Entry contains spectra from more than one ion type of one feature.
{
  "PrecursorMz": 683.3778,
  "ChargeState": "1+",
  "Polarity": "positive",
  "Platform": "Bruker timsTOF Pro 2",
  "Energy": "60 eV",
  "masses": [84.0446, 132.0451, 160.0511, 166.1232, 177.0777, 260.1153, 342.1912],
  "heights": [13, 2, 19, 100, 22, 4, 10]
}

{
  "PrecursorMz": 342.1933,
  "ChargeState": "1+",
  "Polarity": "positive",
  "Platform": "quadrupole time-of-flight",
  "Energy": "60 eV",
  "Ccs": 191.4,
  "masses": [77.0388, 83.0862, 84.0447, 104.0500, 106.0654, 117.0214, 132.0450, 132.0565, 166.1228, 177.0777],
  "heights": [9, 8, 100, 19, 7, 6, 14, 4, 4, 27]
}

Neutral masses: 341.1853 from 683.3778 as [2M+H]+, 341.1860 from 342.1933 as [M+H]+.
{"formula": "C18H23N5O2", "fragments": "from the [M+H]+ precursor, 177.0777 C8H9N4O+; 104.0500 C7H6N+; 84.0447 C4H6NO+; 83.0862 C6H11+; 77.0388 C6H5+", "smiles": "Cn1nnc2cc(C(=O)NC3CC(=O)N(C4CCCCC4)C3)ccc21"}
